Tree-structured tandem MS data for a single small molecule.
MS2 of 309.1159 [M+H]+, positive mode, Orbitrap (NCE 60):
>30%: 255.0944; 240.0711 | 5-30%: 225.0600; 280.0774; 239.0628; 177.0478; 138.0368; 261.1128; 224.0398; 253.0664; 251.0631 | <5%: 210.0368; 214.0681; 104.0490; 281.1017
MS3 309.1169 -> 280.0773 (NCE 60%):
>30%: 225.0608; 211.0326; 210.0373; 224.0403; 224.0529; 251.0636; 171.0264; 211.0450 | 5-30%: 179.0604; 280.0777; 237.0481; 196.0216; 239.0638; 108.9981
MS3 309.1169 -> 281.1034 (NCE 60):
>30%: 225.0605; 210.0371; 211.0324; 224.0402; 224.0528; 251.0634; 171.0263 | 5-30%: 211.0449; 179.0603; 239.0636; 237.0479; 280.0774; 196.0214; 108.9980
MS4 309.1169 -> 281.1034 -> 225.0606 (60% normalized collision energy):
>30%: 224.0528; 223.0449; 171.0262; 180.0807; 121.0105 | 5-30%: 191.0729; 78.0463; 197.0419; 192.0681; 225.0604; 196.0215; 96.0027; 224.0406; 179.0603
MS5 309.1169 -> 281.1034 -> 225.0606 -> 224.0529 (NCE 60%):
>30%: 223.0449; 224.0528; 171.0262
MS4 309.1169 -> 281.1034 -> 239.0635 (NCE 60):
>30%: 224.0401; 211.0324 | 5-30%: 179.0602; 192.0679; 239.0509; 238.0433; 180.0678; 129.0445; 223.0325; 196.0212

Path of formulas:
C17H17N4S+ -(C2H5)-> C15H12N4S+
{"formula": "C17H16N4S", "name": "Deschloroetizolam", "smiles": "CCc1cc2c(s1)-n1c(C)nnc1CN=C2c1ccccc1"}
